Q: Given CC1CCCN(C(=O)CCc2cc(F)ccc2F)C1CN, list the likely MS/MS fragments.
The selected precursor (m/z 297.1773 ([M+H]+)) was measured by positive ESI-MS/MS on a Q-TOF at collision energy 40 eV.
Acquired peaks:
small peaks, 0-5%: m/z 83.086 [C6H11+], 96.082 [C6H10N+], 186.073 [C9H10F2NO+]
mid-size peaks, 5-30%: m/z 84.082 [C5H10N+], 93.071, 101.039, 121.045, 127.036 [C7H5F2+]
big peaks, 30-100%: m/z 95.086 [C7H11+], 112.113 [C7H14N+], 141.052 [C8H7F2+], 280.152 [C16H20F2NO+]
